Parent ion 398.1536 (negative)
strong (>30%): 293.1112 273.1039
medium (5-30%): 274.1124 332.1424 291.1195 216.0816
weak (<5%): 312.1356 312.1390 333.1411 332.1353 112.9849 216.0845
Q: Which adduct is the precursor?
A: [M+HCOO]-
Q: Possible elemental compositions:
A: C17H21F2N3O3 (+0.8 ppm), C12H24F5N3OS (-1.8 ppm), C16H29Cl2NO3 (+8.3 ppm); 53 CHNOPSFCl formulas within 10 ppm
Q: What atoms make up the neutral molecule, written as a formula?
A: C17H21F2N3O3
Q: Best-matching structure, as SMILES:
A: CNC(=O)C1CCCN1C(=O)CC(NC(C)=O)c1c(F)cccc1F
Q: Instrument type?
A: Bruker timsTOF Pro 2
Q: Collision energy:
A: 20 eV
Q: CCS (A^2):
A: 188.9
